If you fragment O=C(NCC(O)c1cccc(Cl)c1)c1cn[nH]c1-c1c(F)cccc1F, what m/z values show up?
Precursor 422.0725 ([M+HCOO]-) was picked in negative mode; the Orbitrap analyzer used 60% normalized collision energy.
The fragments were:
x=216.0571 y=12, x=215.0495 y=2, x=214.0415 y=6, x=202.0415 y=20, x=201.0336 y=5, x=196.0509 y=3 (C11H6N3O-), x=194.0354 y=3 (C11H4N3O-), x=189.0461 y=3, x=187.0304 y=4, x=186.0466 y=8 (C10H5FN3-), x=179.0419 y=100 (C9H5F2N2-), x=169.0399 y=3, x=151.0356 y=3, x=136.0198 y=2, x=94.9803 y=4, x=65.0140 y=3 (C3HN2-), x=41.9981 y=3 (CNO-)
